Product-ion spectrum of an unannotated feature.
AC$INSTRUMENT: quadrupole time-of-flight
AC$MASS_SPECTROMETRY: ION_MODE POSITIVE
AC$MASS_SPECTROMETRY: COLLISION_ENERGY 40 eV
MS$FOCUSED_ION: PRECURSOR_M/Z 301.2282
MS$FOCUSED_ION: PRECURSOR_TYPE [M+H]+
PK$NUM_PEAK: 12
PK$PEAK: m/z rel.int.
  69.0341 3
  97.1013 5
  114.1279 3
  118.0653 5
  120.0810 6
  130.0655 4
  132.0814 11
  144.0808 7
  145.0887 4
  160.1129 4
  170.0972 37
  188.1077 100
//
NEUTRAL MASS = 300.2202
FRAGMENTS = 188.1077 C12H14NO+; 170.0972 C12H12N+; 132.0814 C9H10N+
FORMULA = C19H28N2O
SMILES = CC(NCC1CCCCC1)c1cccc(N2CCCC2=O)c1
